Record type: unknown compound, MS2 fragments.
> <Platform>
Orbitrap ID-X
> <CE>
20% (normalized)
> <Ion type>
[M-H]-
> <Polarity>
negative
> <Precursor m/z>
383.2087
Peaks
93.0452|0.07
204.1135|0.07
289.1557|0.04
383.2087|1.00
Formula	C21H28N4O3
Groups	amide; pyridine; piperidine
Smiles	c1(NC(=O)C2CCN(C(=O)C3CCN(C(=O)C4CC4)CC3)CC2)ccccn1
